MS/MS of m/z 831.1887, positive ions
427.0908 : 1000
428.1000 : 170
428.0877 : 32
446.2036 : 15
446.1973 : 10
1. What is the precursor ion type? [2M+Na]+
2. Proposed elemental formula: C18H12F4N6O
3. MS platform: Bruker timsTOF Pro 2
4. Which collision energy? 20 eV
